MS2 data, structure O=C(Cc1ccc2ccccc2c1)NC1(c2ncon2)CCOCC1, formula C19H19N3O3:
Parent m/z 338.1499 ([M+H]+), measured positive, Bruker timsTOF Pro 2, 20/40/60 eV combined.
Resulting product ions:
pic 141.070 / 100
pic 170.093 / 37
pic 123.056 / 23
pic 153.067 / 21
pic 115.055 / 10
pic 100.076 / 7
pic 186.092 / 7
pic 338.150 / 6
CCS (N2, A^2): 175.3
